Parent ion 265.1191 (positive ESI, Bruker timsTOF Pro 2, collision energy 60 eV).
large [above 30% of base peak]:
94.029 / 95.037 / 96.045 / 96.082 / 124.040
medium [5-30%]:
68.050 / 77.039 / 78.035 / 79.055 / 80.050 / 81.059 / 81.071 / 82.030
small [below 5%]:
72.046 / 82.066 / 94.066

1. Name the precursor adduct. [M+H]+
2. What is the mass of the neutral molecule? 264.1110
3. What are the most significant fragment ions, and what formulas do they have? 124.040 C6H6NO2+; 96.045 C5H6NO+; 95.037 C5H5NO+
4. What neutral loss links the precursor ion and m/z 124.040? C7H11NO2
5. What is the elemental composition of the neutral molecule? C13H16N2O4
6. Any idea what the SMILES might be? CC1CC(C(=O)O)CCN1C(=O)c1cncc(O)c1
